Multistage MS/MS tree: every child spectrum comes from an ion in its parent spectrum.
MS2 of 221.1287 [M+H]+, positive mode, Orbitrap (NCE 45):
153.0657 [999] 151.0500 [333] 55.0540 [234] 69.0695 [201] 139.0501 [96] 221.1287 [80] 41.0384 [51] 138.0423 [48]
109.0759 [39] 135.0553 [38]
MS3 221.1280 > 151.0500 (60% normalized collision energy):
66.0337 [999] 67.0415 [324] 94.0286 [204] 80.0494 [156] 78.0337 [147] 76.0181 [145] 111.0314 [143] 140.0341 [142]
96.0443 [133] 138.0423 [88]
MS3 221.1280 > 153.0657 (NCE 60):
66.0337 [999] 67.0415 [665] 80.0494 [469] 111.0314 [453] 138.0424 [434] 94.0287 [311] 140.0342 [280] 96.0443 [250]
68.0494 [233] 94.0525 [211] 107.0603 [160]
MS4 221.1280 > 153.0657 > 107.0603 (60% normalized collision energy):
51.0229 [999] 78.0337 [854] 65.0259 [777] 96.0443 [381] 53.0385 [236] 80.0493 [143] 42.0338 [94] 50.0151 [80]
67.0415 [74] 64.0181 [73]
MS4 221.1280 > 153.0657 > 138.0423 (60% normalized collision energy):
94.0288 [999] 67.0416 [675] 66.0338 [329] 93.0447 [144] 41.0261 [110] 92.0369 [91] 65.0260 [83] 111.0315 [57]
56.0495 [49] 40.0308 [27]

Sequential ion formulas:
C12H17N2O2+ -(C5H10)-> C7H7N2O2+
C12H17N2O2+ -(C5H8)-> C7H9N2O2+ -(CH2O2)-> C6H7N2+
C12H17N2O2+ -(C5H8)-> C7H9N2O2+ -(CH3)-> C6H6N2O2+
Formula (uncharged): C12H16N2O2
Can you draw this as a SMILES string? CN(c1cc(C(=O)O)ccn1)C1CCCC1
